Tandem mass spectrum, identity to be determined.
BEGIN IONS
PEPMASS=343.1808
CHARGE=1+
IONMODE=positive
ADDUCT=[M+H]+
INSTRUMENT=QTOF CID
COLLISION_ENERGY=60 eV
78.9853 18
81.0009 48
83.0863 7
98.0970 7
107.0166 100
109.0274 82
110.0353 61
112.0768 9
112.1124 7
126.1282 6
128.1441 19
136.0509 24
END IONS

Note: [M+H]+ assumed; M = 343.1808 - 1.0073 = 342.1735 Da.
Filtering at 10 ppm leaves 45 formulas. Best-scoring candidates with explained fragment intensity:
C13H20F2N8O +2.1 ppm, 95%
C20H23FN2O2 -2.4 ppm, 95%
C15H26N4O3S +2.8 ppm, 100%
C18H22F4N2 +4.7 ppm, 93%
C17H24F2N2O3 -5.8 ppm, 95%
Result: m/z 78.9853 explained (CH3O2S+, C15H26N4O3S); not explained (C13H20F2N8O).
The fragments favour C15H26N4O3S (+2.8 ppm; RDBE 5).
Fragment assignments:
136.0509 C6H6N3O+, loss of C9H21NO2S
128.1441 C8H18N+, loss of C7H9N3O3S
110.0353 C4H4N3O+, loss of C11H23NO2S
107.0166 C3H7O2S+, loss of C12H20N4O
81.0009 CH5O2S+, loss of C14H22N4O
Answer: C15H26N4O3S, CC1CCN(C(=O)Nc2ccn(CCS(C)(=O)=O)n2)CC(C)C1
